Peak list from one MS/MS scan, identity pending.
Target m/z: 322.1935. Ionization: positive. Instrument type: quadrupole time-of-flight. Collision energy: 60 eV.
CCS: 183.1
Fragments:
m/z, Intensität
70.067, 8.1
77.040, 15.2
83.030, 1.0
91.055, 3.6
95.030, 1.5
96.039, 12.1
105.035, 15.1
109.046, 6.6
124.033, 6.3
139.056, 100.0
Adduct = [M+H]+
Neutral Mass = 321.1853
Diagnostic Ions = 109.046 = fluorobenzyl, 70.067 = pyrrolinium (proline/pyrrolidine immonium)
Formula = C17H24FN3O2
Rdbe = 7
Smiles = COc1ccc(CN2CCN(C(=O)C3CCCN3)CC2)cc1F
Name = 1-[(3-fluoro-4-methoxyphenyl)methyl]-4-(pyrrolidine-2-carbonyl)piperazine
